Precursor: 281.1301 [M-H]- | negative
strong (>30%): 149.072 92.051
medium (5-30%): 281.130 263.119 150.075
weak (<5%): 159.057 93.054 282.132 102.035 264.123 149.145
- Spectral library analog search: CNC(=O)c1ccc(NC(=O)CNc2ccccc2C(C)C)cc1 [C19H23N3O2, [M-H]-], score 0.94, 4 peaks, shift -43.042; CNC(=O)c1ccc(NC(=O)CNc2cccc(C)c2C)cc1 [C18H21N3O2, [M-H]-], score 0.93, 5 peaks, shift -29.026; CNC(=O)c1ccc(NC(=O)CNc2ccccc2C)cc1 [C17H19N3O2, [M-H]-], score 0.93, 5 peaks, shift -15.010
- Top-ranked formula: C17H18N2O2
- Annotated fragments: 263.119 C17H15N2O-, 149.072 C8H9N2O-, 92.051 C6H6N-
- Annotated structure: CNC(=O)c1ccccc1NC(=O)CCc1ccccc1
- Instrument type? Bruker timsTOF Pro 2
- CE: stepped 20/40/60 eV
- Collision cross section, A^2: 170.4
